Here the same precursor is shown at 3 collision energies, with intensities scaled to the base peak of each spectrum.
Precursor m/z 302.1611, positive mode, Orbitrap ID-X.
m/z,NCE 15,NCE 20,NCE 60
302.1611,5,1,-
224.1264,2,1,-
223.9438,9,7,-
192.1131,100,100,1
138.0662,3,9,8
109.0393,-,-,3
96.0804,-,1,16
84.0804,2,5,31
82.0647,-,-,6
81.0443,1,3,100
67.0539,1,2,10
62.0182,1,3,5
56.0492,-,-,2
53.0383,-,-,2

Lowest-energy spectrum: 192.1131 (C10H14N3O+) on top. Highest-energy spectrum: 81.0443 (C4H5N2+) on top.
1. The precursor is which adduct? [M+H]+
2. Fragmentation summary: 192.1131 C10H14N3O+; 96.0804 C6H10N+; 84.0804 C5H10N+; 81.0443 C4H5N2+
3. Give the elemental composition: C15H19N5O2
4. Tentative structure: Cc1ccc(OC2CCCN(C(=O)Cn3cccn3)C2)nn1
